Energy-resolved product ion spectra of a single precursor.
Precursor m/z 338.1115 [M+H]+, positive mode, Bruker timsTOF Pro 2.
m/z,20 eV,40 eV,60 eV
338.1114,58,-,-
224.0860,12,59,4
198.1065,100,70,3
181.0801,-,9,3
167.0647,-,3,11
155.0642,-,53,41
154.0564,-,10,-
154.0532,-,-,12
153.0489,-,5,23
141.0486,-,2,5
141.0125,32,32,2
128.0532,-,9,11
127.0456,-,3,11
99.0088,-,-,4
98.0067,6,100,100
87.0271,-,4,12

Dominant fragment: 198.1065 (C9H16N3S+) at low energy, 98.0067 (C4H4NS+) at high energy.
Empirical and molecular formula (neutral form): C14H19N5OS2. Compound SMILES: s1c(N2CCN(C(=O)NCc3nccs3)CC2)nc(C)c1C.
